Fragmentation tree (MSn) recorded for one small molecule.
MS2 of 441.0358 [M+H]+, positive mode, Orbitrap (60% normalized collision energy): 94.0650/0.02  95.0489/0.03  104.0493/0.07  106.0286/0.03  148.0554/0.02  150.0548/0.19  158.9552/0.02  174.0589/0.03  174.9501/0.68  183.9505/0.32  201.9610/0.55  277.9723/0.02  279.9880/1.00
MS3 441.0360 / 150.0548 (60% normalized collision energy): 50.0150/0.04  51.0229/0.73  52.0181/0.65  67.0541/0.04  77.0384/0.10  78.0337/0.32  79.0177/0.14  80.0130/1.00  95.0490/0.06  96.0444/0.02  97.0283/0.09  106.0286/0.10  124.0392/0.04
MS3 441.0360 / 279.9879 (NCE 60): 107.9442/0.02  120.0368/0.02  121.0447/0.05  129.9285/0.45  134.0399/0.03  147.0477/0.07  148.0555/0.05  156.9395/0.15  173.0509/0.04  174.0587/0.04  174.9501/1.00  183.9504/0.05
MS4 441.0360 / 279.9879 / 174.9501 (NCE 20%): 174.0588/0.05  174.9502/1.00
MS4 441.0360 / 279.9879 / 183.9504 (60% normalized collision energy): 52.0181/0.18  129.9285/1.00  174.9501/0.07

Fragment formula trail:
C20H15BrFN4O2+, minus C12H7BrFN3 gives C8H8NO2+
Question: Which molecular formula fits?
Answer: C20H14BrFN4O2
Question: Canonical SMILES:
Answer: Fc1ccc(-c2nc3cnc(Br)cn3c2Nc2ccc3c(c2)OCCO3)cc1
Question: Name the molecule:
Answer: 6-bromo-N-(2,3-dihydro-1,4-benzodioxin-6-yl)-2-(4-fluorophenyl)imidazo[1,2-a]pyrazin-3-amine
